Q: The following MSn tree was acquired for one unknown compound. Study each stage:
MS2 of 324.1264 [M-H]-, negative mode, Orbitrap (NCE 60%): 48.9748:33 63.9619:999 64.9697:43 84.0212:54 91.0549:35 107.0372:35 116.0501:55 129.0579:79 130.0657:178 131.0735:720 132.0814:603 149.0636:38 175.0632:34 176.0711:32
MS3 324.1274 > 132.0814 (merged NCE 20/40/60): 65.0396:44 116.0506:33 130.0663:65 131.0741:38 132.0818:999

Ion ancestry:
C16H22NO4S- -(C7H12O4S)-> C9H10N-
{"formula": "C16H23NO4S", "smiles": "CC(C)(C)CCS(=O)(=O)Nc1ccc(C2CC2C(=O)O)cc1"}
